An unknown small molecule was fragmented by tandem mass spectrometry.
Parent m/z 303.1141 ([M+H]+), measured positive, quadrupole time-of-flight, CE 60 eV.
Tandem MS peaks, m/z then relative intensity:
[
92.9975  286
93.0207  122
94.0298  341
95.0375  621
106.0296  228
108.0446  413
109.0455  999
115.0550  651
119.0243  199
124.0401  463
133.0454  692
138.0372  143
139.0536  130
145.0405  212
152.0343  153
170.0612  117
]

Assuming [M+H]+, what neutral mass results? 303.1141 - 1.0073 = 302.1068 Da.
Taking C16H15FN2O3 from the 51 candidates at 10 ppm (+0.5 ppm error, RDBE 10).
Explained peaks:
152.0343 C7H6NO3+, loss of C9H10FN
133.0454 C9H6F+, loss of C7H10N2O3
119.0243 C6H3N2O+, loss of C10H13FO2
109.0455 C7H6F+, loss of C9H10N2O3; fluorobenzyl
108.0446 C6H6NO+, loss of C10H10FNO2
93.0207 C5H3NO+, loss of C11H13FNO2
92.9975 C5HO2+, loss of C11H15FN2O
Fragments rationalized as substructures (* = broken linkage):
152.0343 *C(=O)c1c[nH]c(=O)cc1OC
133.0454 *C1CC1c1cccc(F)c1
109.0455 *C(*)c1cccc(F)c1
93.0207 *c1c[nH]c(=O)cc1*
So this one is N-[(1R,2S)-2-(3-fluorophenyl)cyclopropyl]-4-methoxy-6-oxo-1,6-dihydropyridine-3-carboxamide, C16H15FN2O3, with SMILES COc1cc(=O)[nH]cc1C(=O)NC1CC1c1cccc(F)c1.
